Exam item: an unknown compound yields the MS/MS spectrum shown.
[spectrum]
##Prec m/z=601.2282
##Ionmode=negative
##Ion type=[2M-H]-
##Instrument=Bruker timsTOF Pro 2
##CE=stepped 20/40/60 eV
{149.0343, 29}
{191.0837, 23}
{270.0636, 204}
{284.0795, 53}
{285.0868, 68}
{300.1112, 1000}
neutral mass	301.1175
precursor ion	C28H29N10O6-
fragments	300.1112 C14H14N5O3-; 284.0795 C13H10N5O3-; 270.0636 C12H8N5O3-
formula	C14H15N5O3
rdbe	10
groups	methoxy, benzene ring, pyrazole, pyrimidine
smiles	COc1ccc(CNc2nc(=O)c3cn[nH]c3[nH]2)cc1OC
